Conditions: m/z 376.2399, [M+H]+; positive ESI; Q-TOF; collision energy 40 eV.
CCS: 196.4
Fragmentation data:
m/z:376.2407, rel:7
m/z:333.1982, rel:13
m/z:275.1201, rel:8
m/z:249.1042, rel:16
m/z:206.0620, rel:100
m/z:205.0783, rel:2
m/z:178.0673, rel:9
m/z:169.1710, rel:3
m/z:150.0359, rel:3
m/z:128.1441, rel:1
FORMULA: C21H30FN3O2
GROUPS: amide; lactam; tertiary amine; benzene ring; piperazine; aryl fluoride
SMILES: CC(C)(C)CCN1CCN(C(=O)c2cc(N3CCCC3=O)ccc2F)CC1
